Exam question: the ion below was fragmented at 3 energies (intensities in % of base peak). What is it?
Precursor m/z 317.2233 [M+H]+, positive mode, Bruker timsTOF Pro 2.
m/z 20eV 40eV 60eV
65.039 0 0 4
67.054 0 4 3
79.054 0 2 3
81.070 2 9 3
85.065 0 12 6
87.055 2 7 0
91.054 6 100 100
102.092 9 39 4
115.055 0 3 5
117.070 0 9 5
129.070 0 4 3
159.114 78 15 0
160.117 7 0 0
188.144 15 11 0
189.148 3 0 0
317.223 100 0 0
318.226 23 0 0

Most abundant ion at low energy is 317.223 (C19H29N2O2+); at high energy it is 91.054 (C7H7+).
{"formula": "C19H28N2O2", "smiles": "O=C(CNC1CCCC1Cc1ccccc1)NC1CCOCC1", "name": "2-[(2-benzylcyclopentyl)amino]-N-(oxan-4-yl)acetamide"}
